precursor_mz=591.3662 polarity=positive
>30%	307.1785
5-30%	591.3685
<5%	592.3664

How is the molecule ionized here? [2M+Na]+. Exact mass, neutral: 284.1889. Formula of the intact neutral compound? C18H24N2O. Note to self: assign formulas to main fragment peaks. 307.1785 C18H24N2NaO+. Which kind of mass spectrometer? Bruker timsTOF Pro 2. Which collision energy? 20 eV. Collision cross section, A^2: 252.7.
